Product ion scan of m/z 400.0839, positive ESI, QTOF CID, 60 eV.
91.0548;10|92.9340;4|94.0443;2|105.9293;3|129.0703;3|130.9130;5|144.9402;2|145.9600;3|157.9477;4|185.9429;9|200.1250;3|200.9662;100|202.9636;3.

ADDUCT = [M+H]+
FORMULA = C17H20BrF2N3O
PRECURSOR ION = C17H21BrF2N3O+
FRAGMENTS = 200.9662 C6H6BrN2O+; 185.9429 C5H3BrN2O+; 157.9477 C4H3BrN2+; 129.0703 C10H9+
GROUPS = amide, benzene ring, pyrazole, aryl bromide
SMILES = CCc1n[nH]c(C(=O)N(C)C(CCc2ccccc2)C(F)F)c1Br
